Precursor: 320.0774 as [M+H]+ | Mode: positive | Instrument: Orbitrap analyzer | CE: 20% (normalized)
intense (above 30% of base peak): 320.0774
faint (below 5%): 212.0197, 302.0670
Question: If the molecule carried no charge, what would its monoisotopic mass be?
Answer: 319.0701
Question: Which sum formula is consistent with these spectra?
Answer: C16H17NO2S2
Question: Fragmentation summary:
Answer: 302.0670 C16H16NOS2+
Question: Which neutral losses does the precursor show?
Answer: H2O (water) to 302.0670
Question: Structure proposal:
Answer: COc1ccc(-n2c(C)cc(SC)c(C(C)=O)c2=S)cc1
Question: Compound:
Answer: 1-[1-(4-methoxyphenyl)-6-methyl-4-(methylsulfanyl)-2-thioxo-1,2-dihydro-3-pyridinyl]ethanone
